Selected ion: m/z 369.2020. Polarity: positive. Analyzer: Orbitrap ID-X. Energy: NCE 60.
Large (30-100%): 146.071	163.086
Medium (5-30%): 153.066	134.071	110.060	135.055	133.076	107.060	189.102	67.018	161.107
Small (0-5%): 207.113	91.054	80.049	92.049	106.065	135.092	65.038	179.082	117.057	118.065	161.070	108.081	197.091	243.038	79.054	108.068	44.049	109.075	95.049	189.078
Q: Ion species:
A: [M+H]+
Q: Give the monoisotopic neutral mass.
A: 368.1961
Q: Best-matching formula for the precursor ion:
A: C19H25N6O2+
Q: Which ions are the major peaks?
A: 189.102 C11H13N2O+, 163.086 C9H11N2O+, 161.107 C10H13N2+, 146.071 C8H8N3+, 135.055 C7H7N2O+, 134.071 C7H8N3+, 133.076 C8H9N2+, 107.060 C6H7N2+
Q: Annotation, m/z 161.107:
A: C10H13N2+
Q: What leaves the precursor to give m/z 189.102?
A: C8H12N4O
Q: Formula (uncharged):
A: C19H24N6O2
Q: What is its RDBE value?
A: 11
Q: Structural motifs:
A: amide; pyridine; pyrazole
Q: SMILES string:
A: CCn1nc2c(c1C(=O)NCc1nnc3ccc(C)cn13)CC(C)OC2C
